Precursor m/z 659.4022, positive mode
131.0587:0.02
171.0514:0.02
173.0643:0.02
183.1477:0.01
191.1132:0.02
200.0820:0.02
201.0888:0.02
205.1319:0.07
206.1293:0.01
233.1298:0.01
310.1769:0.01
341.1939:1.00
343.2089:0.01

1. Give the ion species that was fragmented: [2M+Na]+
2. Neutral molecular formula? C17H26N4O2
3. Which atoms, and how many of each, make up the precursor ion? C34H52N8NaO4+
4. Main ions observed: 205.1319 C10H18N2NaO+
5. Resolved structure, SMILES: Cc1cccc(NC(=O)CN(C)CC(=O)NC2CCCCC2)n1
6. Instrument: Bruker timsTOF Pro 2
7. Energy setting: 60 eV
8. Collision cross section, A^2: 268.7
